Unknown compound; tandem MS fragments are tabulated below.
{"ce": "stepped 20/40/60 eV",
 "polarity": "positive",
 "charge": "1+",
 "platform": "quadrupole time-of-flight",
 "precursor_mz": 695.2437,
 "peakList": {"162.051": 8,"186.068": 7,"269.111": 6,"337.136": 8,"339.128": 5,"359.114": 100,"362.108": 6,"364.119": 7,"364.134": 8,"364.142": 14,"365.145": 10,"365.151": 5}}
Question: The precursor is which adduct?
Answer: [2M+Na]+
Question: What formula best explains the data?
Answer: C15H20N4O3S
Question: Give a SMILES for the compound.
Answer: Cc1cc(C)c(C)c(S(=O)(=O)Nc2cnn(CC(N)=O)c2)c1C
